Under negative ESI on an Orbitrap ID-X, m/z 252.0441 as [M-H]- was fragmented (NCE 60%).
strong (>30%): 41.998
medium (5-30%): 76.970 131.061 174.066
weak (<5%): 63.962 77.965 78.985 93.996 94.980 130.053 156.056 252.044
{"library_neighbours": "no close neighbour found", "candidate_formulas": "C13H7F4N (-0.3 ppm), C8H13FNO5P (-0.6 ppm), C10H11N3O3S (-2.9 ppm); 13 CHNOPSFCl formulas within 5 ppm", "formula": "C10H11N3O3S", "groups": "amide; sulfonamide; benzene ring; pyrazole", "smiles": "c1c(C(=O)NS(C)(=O)=O)ccc2n[nH]c(C)c12"}
